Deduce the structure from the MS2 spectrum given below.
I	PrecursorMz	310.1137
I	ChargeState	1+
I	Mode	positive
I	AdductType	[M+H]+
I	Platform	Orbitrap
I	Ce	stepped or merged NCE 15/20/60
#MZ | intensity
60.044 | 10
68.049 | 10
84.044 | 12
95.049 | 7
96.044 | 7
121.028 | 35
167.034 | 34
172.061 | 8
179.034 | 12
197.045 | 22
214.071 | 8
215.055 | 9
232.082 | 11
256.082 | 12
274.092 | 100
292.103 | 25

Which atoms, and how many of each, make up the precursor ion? C11H20NO9+
Formula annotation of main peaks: 292.103 C11H18NO8+; 274.092 C11H16NO7+; 256.082 C11H14NO6+; 197.045 C9H9O5+; 167.034 C8H7O4+
Neutral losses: H2O (water) to 292.103, H4O2 (two waters) to 274.092
Give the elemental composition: C11H19NO9
How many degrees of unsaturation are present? 3
Write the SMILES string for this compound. OC(=O)C1(O)CC(O)C(NC(C)=O)C(C(O)C(O)CO)O1
Identify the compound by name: N-acetylneuraminic acid
